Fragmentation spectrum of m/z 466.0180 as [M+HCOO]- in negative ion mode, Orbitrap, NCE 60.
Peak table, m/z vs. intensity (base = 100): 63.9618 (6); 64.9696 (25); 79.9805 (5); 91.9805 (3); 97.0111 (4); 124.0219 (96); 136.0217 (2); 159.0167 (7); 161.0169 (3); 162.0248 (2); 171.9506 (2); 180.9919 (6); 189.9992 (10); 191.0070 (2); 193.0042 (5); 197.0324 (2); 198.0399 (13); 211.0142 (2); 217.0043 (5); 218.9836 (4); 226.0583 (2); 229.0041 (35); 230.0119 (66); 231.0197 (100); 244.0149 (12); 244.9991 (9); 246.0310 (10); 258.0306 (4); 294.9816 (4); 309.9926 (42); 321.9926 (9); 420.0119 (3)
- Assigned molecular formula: C15H14F3N3O2S3
- SMILES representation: Cc1sc(-c2cc(C(F)(F)F)[nH]n2)cc1S(=O)(=O)NCCc1cccs1
- Identify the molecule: 2-METHYL-N-[2-(THIOPHEN-2-YL)ETHYL]-5-[5-(TRIFLUOROMETHYL)-1H-PYRAZOL-3-YL]THIOPHENE-3-SULFONAMIDE
